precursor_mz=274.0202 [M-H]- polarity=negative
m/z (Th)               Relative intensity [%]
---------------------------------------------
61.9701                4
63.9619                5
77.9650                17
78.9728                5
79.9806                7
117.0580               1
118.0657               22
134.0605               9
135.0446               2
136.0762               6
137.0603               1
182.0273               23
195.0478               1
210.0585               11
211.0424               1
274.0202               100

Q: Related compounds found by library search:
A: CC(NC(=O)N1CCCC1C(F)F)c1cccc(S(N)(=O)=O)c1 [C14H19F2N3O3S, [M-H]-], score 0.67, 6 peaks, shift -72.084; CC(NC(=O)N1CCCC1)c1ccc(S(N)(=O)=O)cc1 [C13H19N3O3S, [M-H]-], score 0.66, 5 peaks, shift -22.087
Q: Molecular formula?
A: C10H13NO4S2
Q: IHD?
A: 5
Q: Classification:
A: Organoheterocyclic compounds / Thiochromanes
Q: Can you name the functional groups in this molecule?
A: sulfone, sulfonamide, benzene ring
Q: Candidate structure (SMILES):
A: C1CCS(=O)(=O)c2cc(S(N)(=O)=O)c(C)cc21
Q: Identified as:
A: meticrane
Q: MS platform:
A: Orbitrap ID-X
Q: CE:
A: NCE 20/45/60 merged
